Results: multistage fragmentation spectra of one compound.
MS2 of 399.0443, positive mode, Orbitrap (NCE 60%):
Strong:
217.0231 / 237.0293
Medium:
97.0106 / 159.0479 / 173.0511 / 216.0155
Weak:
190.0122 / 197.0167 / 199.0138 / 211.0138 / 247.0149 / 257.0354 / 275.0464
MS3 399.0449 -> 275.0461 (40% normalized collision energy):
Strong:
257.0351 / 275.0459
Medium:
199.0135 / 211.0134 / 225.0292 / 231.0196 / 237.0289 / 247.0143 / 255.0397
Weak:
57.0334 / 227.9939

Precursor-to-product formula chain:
C17H14F3N2O2S2+ -(C6H4OS)-> C11H10F3N2OS+
{"adduct": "[M+H]+", "formula": "C17H13F3N2O2S2", "smiles": "O=C(Cc1cccs1)OC1CN(c2nc3c(C(F)(F)F)cccc3s2)C1"}
